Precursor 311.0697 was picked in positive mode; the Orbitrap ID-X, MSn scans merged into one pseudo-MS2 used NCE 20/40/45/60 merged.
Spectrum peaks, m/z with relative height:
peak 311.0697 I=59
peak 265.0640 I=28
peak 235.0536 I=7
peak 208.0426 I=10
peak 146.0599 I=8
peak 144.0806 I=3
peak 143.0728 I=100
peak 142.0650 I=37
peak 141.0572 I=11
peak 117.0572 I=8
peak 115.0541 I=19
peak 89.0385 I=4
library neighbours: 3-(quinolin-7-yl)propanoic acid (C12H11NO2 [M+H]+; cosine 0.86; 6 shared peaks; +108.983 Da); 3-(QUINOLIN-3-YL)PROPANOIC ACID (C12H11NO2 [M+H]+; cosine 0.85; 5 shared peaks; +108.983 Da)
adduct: [M+H]+
formula: C13H14N2O5S
precursor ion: C13H15N2O5S+
neutral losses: CH2O2 (formic acid (or H2O + CO)) to 265.0640
rdbe: 8
groups: carboxylic acid; alcohol; sulfonamide; benzene ring; pyridine
smiles: Cc1ccc(S(=O)(=O)NCC(O)C(=O)O)c2cccnc12
